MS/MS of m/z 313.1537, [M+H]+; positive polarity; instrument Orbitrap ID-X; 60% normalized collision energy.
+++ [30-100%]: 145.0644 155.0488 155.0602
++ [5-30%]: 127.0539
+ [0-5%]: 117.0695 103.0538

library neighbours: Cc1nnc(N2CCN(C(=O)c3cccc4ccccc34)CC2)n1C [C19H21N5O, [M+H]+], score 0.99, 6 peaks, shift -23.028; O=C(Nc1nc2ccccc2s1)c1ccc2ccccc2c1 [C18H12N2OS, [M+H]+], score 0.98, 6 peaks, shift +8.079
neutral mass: 312.1474
candidate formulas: C13H29ClN2S2 (+1.1 ppm), C8H18F2N8O3 (-1.8 ppm), C18H20N2O3 (-3.1 ppm); 18 CHNOPSFCl formulas within 5 ppm
formula: C18H20N2O3
rdbe: 10
groups: carboxylic acid, amide, tertiary amine, benzene ring, piperazine
smiles: O=C(O)CCN1CCN(C(=O)c2cccc3ccccc23)CC1
